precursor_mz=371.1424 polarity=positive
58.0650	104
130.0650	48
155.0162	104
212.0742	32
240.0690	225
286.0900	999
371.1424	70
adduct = [M+H]+
candidate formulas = C20H22N2O3S (0.0 ppm), C15H29Cl2N2O2P (+2.0 ppm), C20H20ClFN4 (-2.5 ppm), C10H23N6O7P (-3.9 ppm); 54 CHNOPSFCl formulas within 5 ppm
formula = C20H22N2O3S
fragments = 286.0900 C16H16NO2S+; 240.0690 C11H14NO3S+; 58.0650 C3H8N+
rdbe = 11
smiles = Cc1ccc(S(=O)(=O)N2Cc3ccccc3CC2C(=O)N2CCC2)cc1
instrument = Orbitrap ID-X
collision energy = 20% (normalized)
